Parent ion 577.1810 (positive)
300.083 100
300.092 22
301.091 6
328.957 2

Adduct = [2M+Na]+
Formula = C14H15NO5
Fragments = 300.083 C14H15NNaO5+
Instrument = Bruker timsTOF Pro 2
Collision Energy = 60 eV
Ccs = 223.0
